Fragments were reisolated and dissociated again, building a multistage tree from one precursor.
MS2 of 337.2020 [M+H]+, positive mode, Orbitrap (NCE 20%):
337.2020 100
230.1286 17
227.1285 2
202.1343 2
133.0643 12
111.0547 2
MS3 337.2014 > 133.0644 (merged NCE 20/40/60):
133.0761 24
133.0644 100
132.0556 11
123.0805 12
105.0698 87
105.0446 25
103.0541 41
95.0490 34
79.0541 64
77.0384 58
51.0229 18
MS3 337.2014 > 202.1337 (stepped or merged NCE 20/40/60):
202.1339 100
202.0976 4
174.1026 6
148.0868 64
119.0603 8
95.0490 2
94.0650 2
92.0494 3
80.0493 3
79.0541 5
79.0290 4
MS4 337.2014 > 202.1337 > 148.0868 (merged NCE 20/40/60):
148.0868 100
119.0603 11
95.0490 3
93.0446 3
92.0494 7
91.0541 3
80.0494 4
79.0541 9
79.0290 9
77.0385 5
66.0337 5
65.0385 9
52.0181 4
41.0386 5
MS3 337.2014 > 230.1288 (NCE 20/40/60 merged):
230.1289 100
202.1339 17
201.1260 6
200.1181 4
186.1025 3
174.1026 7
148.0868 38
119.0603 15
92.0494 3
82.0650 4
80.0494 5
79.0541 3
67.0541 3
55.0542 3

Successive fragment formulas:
C20H25N4O+ -(C11H16N4)-> C9H9O+
C20H25N4O+ -(C8H9NO)-> C12H16N3+ -(C4H6)-> C8H10N3+
C20H25N4O+ -(C7H9N)-> C13H16N3O+
Which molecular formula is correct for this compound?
C20H24N4O
In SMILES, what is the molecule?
Cc1cccc(NC(=O)C2CCN(c3ccc(C4CC4)nn3)CC2)c1
